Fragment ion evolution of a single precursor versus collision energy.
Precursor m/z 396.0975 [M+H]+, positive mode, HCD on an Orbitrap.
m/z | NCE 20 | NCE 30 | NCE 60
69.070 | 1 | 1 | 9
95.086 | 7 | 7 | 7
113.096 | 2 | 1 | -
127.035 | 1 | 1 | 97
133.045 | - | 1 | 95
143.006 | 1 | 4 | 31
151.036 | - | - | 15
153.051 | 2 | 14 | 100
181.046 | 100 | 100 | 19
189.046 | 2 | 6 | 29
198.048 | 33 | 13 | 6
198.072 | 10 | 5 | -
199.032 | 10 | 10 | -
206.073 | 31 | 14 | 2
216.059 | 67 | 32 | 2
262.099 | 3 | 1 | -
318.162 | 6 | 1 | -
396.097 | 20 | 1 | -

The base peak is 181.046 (C10H7F2O+) when the collision energy is low and 153.051 (C9H7F2+) when it is high.
Q: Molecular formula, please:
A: C20H17ClF3NO2
Q: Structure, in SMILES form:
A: O=C(NC1CCOC1c1ccc(Cl)c(F)c1)C1CC1c1c(F)cccc1F
